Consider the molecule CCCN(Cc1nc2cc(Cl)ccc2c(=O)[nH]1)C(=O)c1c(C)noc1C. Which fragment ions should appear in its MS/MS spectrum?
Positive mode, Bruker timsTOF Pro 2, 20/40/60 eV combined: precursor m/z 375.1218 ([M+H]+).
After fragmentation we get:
strong (>30%): 124.0396 [C6H6NO2+] 82.0284 [C4H4NO+] 375.1224 [C18H20ClN4O3+]
weak (<5%): 252.0888 [C12H15ClN3O+] 278.0697 [C13H13ClN3O2+] 181.0165 [C8H6ClN2O+] 163.0058 [C8H4ClN2+]
Collision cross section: 187.0
